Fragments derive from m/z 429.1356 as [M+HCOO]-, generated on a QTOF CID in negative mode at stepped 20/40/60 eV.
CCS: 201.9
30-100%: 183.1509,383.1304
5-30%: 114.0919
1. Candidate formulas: C19H26Cl2N2O2 (+0.7 ppm), C14H22F2N2O8 (+7.7 ppm), C14H21F4N4O2P (+9.3 ppm); 132 CHNOPSFCl formulas within 10 ppm
2. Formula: C19H26Cl2N2O2
3. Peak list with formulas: 383.1304 C19H25Cl2N2O2-, 183.1509 C10H19N2O-, 114.0919 C6H12NO-
4. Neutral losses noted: CH2O2 (formic acid from the adduct) to 383.1304
5. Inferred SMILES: CC(C)CNC(=O)C1CCCN(C(=O)CCc2cccc(Cl)c2Cl)C1
